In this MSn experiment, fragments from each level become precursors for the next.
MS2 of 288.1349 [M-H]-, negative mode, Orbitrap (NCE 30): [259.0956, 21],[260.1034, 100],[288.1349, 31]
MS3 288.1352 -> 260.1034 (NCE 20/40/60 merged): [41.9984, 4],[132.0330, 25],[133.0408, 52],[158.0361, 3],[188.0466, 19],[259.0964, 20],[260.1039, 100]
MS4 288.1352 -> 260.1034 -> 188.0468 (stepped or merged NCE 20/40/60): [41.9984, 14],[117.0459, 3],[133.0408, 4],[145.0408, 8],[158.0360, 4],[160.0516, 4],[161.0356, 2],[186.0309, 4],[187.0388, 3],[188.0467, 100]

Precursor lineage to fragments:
C15H18N3O3- -(C2H4)-> C13H14N3O3- -(C4H8O)-> C9H6N3O2-
What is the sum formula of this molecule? C15H19N3O3. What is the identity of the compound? 2-ethoxy-N-[(oxolan-2-yl)methyl]-1H-1,3-benzodiazole-5-carboxamide. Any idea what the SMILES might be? c1cc(C(=O)NCC2CCCO2)cc2[nH]c(OCC)nc12.
